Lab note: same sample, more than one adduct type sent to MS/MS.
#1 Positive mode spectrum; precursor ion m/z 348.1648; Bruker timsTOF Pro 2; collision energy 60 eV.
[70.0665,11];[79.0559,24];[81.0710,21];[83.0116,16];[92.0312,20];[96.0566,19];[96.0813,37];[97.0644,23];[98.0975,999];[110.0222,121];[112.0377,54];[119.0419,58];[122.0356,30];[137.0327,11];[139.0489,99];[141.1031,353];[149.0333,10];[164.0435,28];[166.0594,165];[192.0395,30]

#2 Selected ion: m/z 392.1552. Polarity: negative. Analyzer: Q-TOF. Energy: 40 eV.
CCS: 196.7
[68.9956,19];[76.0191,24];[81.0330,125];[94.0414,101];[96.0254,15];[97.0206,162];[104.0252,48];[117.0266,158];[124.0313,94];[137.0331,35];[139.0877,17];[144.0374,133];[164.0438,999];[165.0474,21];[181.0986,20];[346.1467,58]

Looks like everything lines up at 347.1575 from 348.1648 as [M+H]+, 347.1570 from 392.1552 as [M+HCOO]- neutral.
1. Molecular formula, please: C14H20F3N5O2
2. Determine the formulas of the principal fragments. from the [M+H]+ precursor, 166.0594 C5H7F3N3+; 141.1031 C7H13N2O+; 98.0975 C6H12N+; 96.0813 C6H10N+
3. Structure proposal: CC(=O)N1CCC(CNC(=O)Nc2cnn(CC(F)(F)F)c2)CC1
